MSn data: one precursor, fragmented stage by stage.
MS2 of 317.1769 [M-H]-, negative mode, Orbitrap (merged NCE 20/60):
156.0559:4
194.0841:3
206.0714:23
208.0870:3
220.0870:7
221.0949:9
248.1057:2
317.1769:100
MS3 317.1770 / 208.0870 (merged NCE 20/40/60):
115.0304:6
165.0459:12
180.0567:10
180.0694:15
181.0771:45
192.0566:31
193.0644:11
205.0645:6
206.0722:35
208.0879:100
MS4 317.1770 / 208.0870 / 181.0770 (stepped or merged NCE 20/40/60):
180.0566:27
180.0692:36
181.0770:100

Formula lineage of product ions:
C20H21N4-, minus C7H11N gives C13H10N3-, minus CHN gives C12H9N2-
Formula	C20H22N4
Smiles	CCCc1cc(NC2CCCC2)n2c(nc3ccccc32)c1C#N
